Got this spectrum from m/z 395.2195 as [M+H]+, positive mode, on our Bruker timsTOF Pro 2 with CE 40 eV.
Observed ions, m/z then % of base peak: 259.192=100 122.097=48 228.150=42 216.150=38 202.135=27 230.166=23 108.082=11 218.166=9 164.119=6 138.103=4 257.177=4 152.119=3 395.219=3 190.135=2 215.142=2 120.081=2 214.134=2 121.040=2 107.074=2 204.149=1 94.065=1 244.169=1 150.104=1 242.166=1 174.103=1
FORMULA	C21H26N6O2
FRAGMENTS	259.192 C15H23N4+; 228.150 C14H18N3+; 122.097 C8H12N+
SMILES	c1coc(-c2noc(CN3CCC4(CC3)CC4c3nnc4n3CCCCC4)n2)c1
